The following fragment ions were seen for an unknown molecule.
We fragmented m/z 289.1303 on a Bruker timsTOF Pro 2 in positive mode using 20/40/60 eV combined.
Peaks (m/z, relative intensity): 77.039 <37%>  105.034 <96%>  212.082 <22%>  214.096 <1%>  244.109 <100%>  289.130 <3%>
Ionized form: [M+H]+
What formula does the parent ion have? C14H17N4O3+
Annotate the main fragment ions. 244.109 C13H14N3O2+; 212.082 C12H10N3O+; 77.039 C6H5+
Give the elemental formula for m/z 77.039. C6H5+
Substructure-indicative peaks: 77.039 = phenyl
MolecularFormula: C14H16N4O3
RDBE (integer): 9
Output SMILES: COC1CC(C(N)=O)N(c2noc(-c3ccccc3)n2)C1
